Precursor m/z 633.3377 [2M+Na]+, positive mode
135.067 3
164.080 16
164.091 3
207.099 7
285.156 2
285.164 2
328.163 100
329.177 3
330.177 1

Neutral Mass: 305.1739
Formula: C16H23N3O3
Fragments: 328.163 C16H23N3NaO3+, 164.080 C6H11N3NaO+
Rdbe: 7
Smiles: CCc1ccccc1OCC(=O)N1CCCN(C(N)=O)CC1
Name: 4-[2-(2-ethylphenoxy)acetyl]-1,4-diazepane-1-carboxamide
Instrument: Bruker timsTOF Pro 2
Collision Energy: 60 eV
Ccs: 240.7
